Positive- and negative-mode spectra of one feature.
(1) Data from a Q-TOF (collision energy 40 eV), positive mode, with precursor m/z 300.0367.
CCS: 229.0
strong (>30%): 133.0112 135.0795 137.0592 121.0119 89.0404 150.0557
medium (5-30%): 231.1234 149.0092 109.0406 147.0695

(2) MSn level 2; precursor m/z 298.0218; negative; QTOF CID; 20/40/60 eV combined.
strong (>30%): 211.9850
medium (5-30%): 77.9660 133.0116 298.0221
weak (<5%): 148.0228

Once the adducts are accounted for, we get 299.0294 from 300.0367 as [M+H]+, 299.0291 from 298.0218 as [M-H]-.
formula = C12H13NO4S2
fragments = from the [M+H]+ precursor, 133.0112 C8H5S+
name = (3R)-3-(1-benzothiophene-2-sulfonamido)butanoic acid
smiles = CC(CC(=O)O)NS(=O)(=O)c1cc2ccccc2s1
